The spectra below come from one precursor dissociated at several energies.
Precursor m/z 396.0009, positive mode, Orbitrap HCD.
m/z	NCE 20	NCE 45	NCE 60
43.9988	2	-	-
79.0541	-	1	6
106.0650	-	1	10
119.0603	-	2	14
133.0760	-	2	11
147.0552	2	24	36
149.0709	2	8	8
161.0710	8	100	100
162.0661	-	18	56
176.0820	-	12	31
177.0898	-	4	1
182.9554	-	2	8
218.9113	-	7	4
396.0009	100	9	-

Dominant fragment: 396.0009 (C15H15BrN3O3S+) at low energy, 161.0710 (C9H9N2O+) at high energy.
{"adduct": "[M+H]+", "fragments": "176.0820 C9H10N3O+; 162.0661 C8H8N3O+; 161.0710 C9H9N2O+; 147.0552 C8H7N2O+; 133.0760 C8H9N2+; 119.0603 C7H7N2+", "formula": "C15H14BrN3O3S", "smiles": "c1(-c2ccnn2C)ccc(CNS(=O)(=O)c2ccccc2Br)o1"}
